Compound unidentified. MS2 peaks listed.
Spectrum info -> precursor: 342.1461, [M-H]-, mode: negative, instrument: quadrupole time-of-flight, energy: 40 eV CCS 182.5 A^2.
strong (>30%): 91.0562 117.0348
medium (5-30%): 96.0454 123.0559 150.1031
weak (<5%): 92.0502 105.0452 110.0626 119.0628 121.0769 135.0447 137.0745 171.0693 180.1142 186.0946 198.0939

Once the [M-H]- adduct is accounted for, M = 342.1461 + 1.0073 = 343.1534 Da.
Accurate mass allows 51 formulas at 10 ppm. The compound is C18H21N3O4 (+0.5 ppm, 10 rings plus double bonds).
Can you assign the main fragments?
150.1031 C8H12N3-, loss of C10H8O4
123.0559 C6H7N2O-, loss of C12H13NO3
119.0628 C7H7N2-, loss of C11H13NO4
117.0348 C8H5O-, loss of C10H15N3O3
96.0454 C5H6NO-, loss of C13H14N2O3
92.0502 C6H6N-, loss of C12H14N2O4
91.0562 C7H7-, loss of C11H13N3O4
Observed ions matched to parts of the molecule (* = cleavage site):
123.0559 *OC(*)(C)c1cnn(C)c1
119.0628 *CC(*)(C)c1cnn(C)c1
96.0454 *N1CCOC(*)(C)C1
91.0562 *Cc1ccc(*)cc1
With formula C18H21N3O4, the structure that explains the spectrum is Cn1cc(C2(C)CN(C(=O)Cc3ccc(C(=O)O)cc3)CCO2)cn1.
